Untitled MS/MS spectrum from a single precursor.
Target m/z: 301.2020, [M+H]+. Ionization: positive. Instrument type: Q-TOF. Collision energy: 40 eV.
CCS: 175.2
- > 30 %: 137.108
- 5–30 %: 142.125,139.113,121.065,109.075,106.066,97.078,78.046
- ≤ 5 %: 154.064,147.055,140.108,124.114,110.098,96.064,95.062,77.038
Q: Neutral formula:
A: C17H24N4O
Q: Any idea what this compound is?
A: 2-amino-N-methyl-N-{[1-methyl-3-(propan-2-yl)-1H-pyrazol-4-yl]methyl}-2-phenylacetamide
Q: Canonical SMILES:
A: CC(C)c1nn(C)cc1CN(C)C(=O)C(N)c1ccccc1
